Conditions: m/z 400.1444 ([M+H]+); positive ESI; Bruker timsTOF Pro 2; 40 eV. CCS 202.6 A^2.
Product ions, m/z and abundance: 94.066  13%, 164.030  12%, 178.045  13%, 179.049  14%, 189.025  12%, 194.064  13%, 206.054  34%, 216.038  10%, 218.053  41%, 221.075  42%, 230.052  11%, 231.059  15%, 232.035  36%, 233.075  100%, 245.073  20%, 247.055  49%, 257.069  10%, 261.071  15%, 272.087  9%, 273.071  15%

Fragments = 247.055 C12H11N2O2S+; 231.059 C12H11N2OS+; 221.075 C11H13N2OS+
Formula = C19H21N5O3S
Smiles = n1nn(CC2(C)COC2)cc1C(=O)Nc1nc(-c2cc(C)ccc2OC)cs1
